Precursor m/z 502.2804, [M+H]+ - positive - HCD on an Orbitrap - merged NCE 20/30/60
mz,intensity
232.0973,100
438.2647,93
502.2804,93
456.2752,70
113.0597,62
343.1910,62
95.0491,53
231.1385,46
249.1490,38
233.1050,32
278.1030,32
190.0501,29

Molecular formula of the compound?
C28H39NO7
Structure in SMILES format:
CC(C)C(C(=O)O)N1Cc2c(cc(O)c3c2OC2(C3)C(C)CCC3C(C)(C)C(O)C(O)CC32C)C1=O
